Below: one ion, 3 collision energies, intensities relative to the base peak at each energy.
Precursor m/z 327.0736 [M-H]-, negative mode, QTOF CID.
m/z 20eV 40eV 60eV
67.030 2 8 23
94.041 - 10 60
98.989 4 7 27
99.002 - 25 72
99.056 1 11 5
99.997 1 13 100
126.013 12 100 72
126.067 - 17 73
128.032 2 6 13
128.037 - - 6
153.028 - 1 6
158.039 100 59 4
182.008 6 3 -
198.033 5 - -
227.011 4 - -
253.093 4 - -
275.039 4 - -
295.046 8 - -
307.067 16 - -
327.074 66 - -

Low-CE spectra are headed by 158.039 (C5H8N3OS-); high-CE spectra are headed by 99.997 (C2H2N3S-).
1. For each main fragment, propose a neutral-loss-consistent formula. 307.067 C13H12FN4O2S-; 158.039 C5H8N3OS-; 128.032 C6H4F2N-; 126.067 C5H8N3O-; 126.013 C4H4N3S-; 99.997 C2H2N3S-; 99.002 C3H3N2S-; 94.041 C4H4N3-
2. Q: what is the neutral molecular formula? C13H14F2N4O2S
3. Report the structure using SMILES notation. COCCn1cnnc1SCC(=O)Nc1cc(F)ccc1F
